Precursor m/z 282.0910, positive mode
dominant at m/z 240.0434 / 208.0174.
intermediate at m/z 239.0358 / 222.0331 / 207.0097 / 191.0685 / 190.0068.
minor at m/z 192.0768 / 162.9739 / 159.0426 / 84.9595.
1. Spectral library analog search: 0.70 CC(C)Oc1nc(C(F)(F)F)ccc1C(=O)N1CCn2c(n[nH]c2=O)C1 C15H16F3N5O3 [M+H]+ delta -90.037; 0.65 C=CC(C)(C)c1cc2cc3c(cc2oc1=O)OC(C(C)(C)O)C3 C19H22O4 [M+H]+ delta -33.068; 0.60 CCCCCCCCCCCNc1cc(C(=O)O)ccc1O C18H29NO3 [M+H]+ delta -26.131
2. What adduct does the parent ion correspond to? [M+H]+
3. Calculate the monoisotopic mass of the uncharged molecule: 281.0834
4. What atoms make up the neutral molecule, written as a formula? C12H15N3O3S
5. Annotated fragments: 240.0434 C9H10N3O3S+; 239.0358 C9H9N3O3S+; 208.0174 C8H6N3O2S+
6. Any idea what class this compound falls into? Benzimidazoles
7. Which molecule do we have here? Ricobendazole
8. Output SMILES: CCC[S+]([O-])c1ccc2nc(NC(=O)OC)[nH]c2c1
9. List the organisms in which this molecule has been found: Penicillium solitum
10. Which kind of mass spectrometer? Orbitrap ID-X
11. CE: NCE 30
